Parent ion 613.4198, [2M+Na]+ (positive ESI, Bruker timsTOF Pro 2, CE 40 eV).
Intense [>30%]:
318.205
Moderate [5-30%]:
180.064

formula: C17H29NO3
precursor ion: C34H58N2NaO6+
smiles: CC(=O)N1CCCC1C(=O)OC1CCC(C(C)(C)C)CC1
